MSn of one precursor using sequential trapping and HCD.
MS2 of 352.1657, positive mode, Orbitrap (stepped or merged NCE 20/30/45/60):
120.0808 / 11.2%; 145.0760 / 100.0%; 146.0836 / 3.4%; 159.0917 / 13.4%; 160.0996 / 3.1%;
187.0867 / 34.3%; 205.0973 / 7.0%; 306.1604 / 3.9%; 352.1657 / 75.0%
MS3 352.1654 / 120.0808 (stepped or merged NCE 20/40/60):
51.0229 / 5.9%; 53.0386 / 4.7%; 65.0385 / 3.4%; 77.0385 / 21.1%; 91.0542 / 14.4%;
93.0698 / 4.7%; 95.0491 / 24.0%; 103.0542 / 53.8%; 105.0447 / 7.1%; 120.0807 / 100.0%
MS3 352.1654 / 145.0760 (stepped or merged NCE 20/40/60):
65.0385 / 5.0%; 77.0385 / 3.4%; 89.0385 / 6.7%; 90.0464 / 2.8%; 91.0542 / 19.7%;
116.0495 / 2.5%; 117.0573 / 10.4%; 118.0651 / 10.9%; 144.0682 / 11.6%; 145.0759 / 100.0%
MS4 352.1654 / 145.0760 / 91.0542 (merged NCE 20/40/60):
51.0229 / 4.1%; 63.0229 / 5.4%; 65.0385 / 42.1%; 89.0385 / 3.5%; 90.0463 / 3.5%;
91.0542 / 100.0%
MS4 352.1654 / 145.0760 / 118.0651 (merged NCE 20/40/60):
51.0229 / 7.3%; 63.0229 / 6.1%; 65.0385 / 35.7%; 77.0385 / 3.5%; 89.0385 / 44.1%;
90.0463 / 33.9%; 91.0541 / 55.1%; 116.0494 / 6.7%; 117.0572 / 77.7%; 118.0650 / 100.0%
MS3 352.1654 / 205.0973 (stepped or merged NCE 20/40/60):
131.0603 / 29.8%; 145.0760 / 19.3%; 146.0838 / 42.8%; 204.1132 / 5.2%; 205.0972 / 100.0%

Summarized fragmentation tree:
C20H22N3O3+, minus C12H12N2O3 gives C8H10N+
C20H22N3O3+, minus C11H13NO3 gives C9H9N2+, minus C2H2N2 gives C7H7+
C20H22N3O3+, minus C11H13NO3 gives C9H9N2+, minus CHN gives C8H8N+
{"adduct": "[M+H]+", "formula": "C20H21N3O3", "smiles": "N(C(=O)CCc1ccc2c(c1)ncn2C)C(Cc1ccccc1)C(=O)O", "name": "(S)-2-(3-(1-methyl-1H-benzo(d)imidazol-5-yl)propanamido)-3-phenylpropanoic acid"}
